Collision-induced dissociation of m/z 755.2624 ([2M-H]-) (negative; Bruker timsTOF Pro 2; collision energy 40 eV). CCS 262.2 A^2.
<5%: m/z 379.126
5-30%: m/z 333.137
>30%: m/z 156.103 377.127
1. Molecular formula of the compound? C19H23ClN2O4
2. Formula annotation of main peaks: 377.127 C19H22ClN2O4-; 333.137 C18H22ClN2O2-; 156.103 C8H14NO2-
3. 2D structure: O=C(O)CCC1CCCN(C(=O)C2CCN(c3ccc(Cl)cc3)C2=O)C1
4. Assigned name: 3-{1-[1-(4-chlorophenyl)-2-oxopyrrolidine-3-carbonyl]piperidin-3-yl}propanoic acid
